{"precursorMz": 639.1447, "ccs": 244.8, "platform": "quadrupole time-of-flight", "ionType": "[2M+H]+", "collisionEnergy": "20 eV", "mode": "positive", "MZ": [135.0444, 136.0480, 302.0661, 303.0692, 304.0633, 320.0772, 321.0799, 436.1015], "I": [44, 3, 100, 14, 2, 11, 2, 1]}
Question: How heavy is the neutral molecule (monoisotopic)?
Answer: 319.0690
Question: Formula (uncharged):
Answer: C13H15F2NO4S
Question: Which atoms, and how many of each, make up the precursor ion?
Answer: C26H31F4N2O8S2+
Question: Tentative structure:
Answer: O=C(O)c1cccc(CNS(=O)(=O)CC2CC(F)(F)C2)c1
